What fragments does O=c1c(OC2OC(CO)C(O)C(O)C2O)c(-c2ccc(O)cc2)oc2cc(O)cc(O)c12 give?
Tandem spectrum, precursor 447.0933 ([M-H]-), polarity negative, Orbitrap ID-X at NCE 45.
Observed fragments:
strong: 151.004 [C7H3O4-]	257.045 [C14H9O5-]	284.031 [C15H8O6-]	285.039 [C15H9O6-] | medium: 107.014 [C6H3O2-]	113.024 [C5H5O3-]	169.014 | weak: 241.050 [C14H9O4-]
